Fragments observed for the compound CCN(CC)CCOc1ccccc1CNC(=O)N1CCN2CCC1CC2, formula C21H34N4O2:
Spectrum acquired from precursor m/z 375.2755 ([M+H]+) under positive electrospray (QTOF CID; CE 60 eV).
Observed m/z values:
72.082; 12 = C4H10N+
91.055; 3 = C7H7+
99.055; 3 = C4H7N2O+
100.113; 100 = C6H14N+
107.086; 3 = C8H11+
125.071; 4 = C6H9N2O+
153.103; 7 = C8H13N2O+
206.154; 3 = C13H20NO+
Collision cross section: 190.4
